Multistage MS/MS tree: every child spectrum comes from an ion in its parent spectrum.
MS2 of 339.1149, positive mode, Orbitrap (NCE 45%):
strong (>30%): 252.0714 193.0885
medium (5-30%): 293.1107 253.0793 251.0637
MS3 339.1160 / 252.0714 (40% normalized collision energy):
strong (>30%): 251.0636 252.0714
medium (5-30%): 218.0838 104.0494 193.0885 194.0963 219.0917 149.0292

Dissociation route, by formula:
C19H19N2O2S+, minus C4H7O2 gives C15H12N2S+
Which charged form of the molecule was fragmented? [M+H]+
Suggest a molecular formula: C19H18N2O2S
Please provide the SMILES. CCC(Sc1nc(-c2ccccc2)c(-c2ccccc2)[nH]1)C(=O)O
Q: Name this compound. 2-[(4,5-diphenyl-1H-imidazol-2-yl)sulfanyl]butanoic acid
